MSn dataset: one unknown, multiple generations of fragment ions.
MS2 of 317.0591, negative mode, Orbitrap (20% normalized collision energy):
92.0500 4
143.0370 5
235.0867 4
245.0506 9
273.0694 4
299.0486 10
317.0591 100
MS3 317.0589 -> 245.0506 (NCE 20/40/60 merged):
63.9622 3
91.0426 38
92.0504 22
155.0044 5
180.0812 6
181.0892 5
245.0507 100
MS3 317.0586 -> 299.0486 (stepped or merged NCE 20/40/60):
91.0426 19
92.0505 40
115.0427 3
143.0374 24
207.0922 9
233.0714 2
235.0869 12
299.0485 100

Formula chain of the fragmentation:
C15H13N2O4S- -(H2O)-> C15H11N2O3S-
Which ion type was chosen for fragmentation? [M-H]-
Predicted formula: C15H14N2O4S
What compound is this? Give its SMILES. O=C(C=Cc1cccc(S(=O)(=O)Nc2ccccc2)c1)NO
Name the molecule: Belinostat
